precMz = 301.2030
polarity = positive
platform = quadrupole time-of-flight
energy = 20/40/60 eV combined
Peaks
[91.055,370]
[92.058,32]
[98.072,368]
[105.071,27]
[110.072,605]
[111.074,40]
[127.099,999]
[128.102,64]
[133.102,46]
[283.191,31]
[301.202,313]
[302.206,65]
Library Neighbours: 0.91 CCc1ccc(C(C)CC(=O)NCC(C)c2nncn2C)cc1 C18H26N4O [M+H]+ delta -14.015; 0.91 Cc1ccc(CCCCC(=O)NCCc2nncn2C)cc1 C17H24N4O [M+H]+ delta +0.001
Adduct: [M+H]+
Neutral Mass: 300.1950
Formula: C17H24N4O
Fragments: 127.099 C5H11N4+, 110.072 C5H8N3+, 91.055 C7H7+
Diagnostic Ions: 91.055 = benzyl/tropylium
Smiles: CC(C)C(CC(=O)NCCc1nncn1C)c1ccccc1
